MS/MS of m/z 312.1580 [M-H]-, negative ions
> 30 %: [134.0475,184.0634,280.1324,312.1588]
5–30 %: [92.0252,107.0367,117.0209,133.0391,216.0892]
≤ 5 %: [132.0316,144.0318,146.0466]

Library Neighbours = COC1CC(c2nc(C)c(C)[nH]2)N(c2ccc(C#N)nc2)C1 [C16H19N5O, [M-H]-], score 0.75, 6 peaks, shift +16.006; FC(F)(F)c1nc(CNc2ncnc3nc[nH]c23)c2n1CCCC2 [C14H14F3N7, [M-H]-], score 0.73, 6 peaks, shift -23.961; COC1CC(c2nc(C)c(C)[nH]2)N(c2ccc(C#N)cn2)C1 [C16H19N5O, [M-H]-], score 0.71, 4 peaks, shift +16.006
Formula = C15H19N7O
Fragments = 280.1324 C14H14N7-; 216.0892 C10H10N5O-; 184.0634 C9H6N5-; 134.0475 C5H4N5-; 117.0209 C5HN4-
Smiles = COC1CC(c2nc(C)c(C)[nH]2)N(c2ncnc3nc[nH]c23)C1
Instrument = Bruker timsTOF Pro 2
Collision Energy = 20/40/60 eV combined
Ccs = 177.3
